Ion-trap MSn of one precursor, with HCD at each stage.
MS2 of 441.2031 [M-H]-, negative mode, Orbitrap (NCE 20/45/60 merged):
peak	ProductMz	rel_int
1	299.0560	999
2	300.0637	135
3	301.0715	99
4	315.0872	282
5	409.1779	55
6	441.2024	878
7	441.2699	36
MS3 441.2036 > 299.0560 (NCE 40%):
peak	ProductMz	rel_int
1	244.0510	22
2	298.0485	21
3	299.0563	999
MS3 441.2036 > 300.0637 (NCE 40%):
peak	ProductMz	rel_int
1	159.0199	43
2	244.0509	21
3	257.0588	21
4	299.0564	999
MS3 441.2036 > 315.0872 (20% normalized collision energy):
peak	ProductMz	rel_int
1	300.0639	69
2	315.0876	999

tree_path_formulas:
C25H25N6O2- -(C8H18N2)-> C17H7N4O2-
C25H25N6O2- -(C8H17N2)-> C17H8N4O2-
C25H25N6O2- -(C7H14N2)-> C18H11N4O2-
What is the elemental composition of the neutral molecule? C25H26N6O2. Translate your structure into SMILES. C12CCN(C)C1CN(C(=O)Nc1cc3c(Nc4cccc(C#C)c4)ncnc3cc1OC)C2. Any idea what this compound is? Theliatinib.
